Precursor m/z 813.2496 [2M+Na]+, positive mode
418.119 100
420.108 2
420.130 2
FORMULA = C21H21N3O3S
INSTRUMENT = Bruker timsTOF Pro 2
COLLISION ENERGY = 60 eV
CCS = 280.5
